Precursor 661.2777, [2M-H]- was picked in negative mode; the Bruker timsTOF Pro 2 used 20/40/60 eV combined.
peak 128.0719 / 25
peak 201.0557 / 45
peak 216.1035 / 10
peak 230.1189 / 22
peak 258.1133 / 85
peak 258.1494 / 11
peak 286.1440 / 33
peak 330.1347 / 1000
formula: C18H21NO5
precursor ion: C36H41N2O10-
fragments: 330.1347 C18H20NO5-; 286.1440 C17H20NO3-; 258.1133 C15H16NO3-; 201.0557 C12H9O3-
smiles: O=C(O)C1CCCCN1C(=O)C1CC1c1ccc2c(c1)OCCO2
